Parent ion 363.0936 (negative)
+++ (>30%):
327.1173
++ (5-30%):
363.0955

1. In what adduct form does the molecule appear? [M+Cl]-
2. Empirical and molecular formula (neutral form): C18H20N2O2S
3. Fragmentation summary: 327.1173 C18H19N2O2S-
4. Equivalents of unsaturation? 10
5. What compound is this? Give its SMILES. S=C(NCC1CCCO1)Nc1ccc(Oc2ccccc2)cc1
6. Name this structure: 1-(4-phenoxyphenyl)-3-(tetrahydrofuran-2-ylmethyl)thiourea
7. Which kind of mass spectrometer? Orbitrap ID-X
8. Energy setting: NCE 15
